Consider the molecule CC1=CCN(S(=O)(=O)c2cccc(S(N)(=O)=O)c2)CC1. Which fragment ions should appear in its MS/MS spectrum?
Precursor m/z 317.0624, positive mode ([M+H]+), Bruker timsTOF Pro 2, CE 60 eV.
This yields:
strong (30-100%): m/z 75.0231 [C6H3+]
medium (5-30%): m/z 74.0151 [C6H2+] 80.0495 [C5H6N+] 81.0339 90.0343 92.0499 107.0122 108.0443 109.0283
weak (0-5%): m/z 82.0654 [C5H8N+] 156.0108 [C6H6NO2S+]
